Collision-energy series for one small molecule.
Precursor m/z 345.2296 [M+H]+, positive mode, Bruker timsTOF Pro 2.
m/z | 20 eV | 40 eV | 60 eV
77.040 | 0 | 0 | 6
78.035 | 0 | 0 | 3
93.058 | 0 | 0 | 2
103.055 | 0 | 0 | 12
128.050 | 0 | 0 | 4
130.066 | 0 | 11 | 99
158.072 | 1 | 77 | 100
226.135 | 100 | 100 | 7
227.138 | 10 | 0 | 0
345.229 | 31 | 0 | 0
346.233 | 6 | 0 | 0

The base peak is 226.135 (C14H16N3+) when the collision energy is low and 158.072 (C9H8N3+) when it is high.
Which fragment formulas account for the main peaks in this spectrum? 226.135 C14H16N3+, 158.072 C9H8N3+, 130.066 C9H8N+
Formula: C19H28N4O2
Predicted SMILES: COCC(C)(O)CNCc1cn(C2CCCC2)nc1-c1ccccn1
